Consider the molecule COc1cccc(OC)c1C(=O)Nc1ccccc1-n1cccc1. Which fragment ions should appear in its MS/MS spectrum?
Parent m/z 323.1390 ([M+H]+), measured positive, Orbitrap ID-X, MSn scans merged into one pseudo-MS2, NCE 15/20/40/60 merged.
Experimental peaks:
165.055:100 = C9H9O3+,107.013:70,122.036:35 = C7H6O2+,150.031:26 = C8H6O3+,55.018:9,51.023:7 = C4H3+,92.026:6 = C6H4O+,77.039:6 = C6H5+,79.018:4,75.023:4 = C6H3+,95.049:3 = C6H7O+,79.054:2 = C6H7+
